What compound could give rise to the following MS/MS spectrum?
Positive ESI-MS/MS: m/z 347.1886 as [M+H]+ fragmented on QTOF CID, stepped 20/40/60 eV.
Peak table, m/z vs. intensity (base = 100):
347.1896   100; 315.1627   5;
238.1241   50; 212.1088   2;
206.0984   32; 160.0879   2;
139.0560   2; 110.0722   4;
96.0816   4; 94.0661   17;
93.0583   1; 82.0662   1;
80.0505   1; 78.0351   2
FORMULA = C18H23FN4O2
SMILES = COC1CC(c2nc(C3CC3)n[nH]2)N(CCOc2ccccc2F)C1
